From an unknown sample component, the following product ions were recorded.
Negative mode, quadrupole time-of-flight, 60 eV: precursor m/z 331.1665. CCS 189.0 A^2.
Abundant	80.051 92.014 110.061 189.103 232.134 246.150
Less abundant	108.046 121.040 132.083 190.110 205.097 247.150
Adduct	[M-H]-
Neutral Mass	332.1736
Precursor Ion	C18H23N2O4-
Fragments	189.103 C11H13N2O-; 110.061 C6H8NO-; 108.046 C6H6NO-; 92.014 C5H2NO-; 80.051 C5H6N-
Formula	C18H24N2O4
Rdbe	8
Groups	carboxylic acid, amide, pyrrolidine
Smiles	Cn1c(C(=O)O)ccc1C(=O)N1CC2(CCOCC2)C2CCCC21
